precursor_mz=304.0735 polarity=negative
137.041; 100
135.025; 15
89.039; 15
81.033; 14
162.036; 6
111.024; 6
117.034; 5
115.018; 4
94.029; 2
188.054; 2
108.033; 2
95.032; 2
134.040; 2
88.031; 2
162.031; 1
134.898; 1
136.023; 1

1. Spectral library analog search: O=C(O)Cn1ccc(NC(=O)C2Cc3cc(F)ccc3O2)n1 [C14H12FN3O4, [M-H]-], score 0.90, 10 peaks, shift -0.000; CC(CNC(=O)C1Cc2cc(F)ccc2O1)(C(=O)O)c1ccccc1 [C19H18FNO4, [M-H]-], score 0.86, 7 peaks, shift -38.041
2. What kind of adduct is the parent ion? [M-H]-
3. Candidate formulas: C14H12FN3O4 (-1.3 ppm), C8H18Cl2FN5O2 (-4.5 ppm), C9H15N5O5S (+4.5 ppm); 54 CHNOPSFCl formulas within 10 ppm
4. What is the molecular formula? C14H12FN3O4
5. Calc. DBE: 10
6. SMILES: O=C(O)Cn1ccc(NC(=O)C2Cc3cccc(F)c3O2)n1
7. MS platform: Bruker timsTOF Pro 2
8. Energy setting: 60 eV
9. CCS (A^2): 200.3
